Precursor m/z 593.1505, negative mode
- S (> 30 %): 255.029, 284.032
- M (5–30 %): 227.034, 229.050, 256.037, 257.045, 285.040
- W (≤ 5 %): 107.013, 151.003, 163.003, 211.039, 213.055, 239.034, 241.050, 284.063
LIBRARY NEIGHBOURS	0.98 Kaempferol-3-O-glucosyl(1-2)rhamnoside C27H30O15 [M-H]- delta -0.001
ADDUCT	[M-H]-
CANDIDATE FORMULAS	C20H39Cl2F3N2O6S2 (-0.2 ppm), C27H30O15 (-1.2 ppm), C22H27FN10O5S2 (-2.3 ppm), C18H30Cl2F6N6O5 (+3.2 ppm), C40H22F4O (-4.9 ppm); 450 CHNOPSFCl formulas within 5 ppm
FORMULA	C27H30O15
FRAGMENTS	285.040 C15H9O6-, 284.032 C15H8O6-, 255.029 C14H7O5-
NP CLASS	Shikimates and Phenylpropanoids > Flavonoids
SMILES	CC1OC(OCC2OC(Oc3c(-c4ccc(O)cc4)oc4cc(O)cc(O)c4c3=O)C(O)C(O)C2O)C(O)C(O)C1O
NAME	Kaempferol 3-robinobioside
REPORTED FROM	Ginkgo biloba, Camellia sinensis, Prunus avium, Morinda morindoides and 134 more
INSTRUMENT	Orbitrap ID-X
COLLISION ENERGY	NCE 60
